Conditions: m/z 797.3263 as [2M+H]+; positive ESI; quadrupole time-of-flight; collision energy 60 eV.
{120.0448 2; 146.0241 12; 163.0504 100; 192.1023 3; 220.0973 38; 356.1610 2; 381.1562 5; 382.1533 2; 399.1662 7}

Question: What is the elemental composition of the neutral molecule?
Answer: C20H22N4O5
Question: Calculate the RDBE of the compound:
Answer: 12
Question: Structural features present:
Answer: amide, lactam, methoxy, urea, benzene ring
Question: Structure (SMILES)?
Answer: COc1cc(OC)cc(N2CCC(NC(=O)c3cccc(NC(N)=O)c3)C2=O)c1
Question: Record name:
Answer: 3-(carbamoylamino)-N-[1-(3,5-dimethoxyphenyl)-2-oxopyrrolidin-3-yl]benzamide
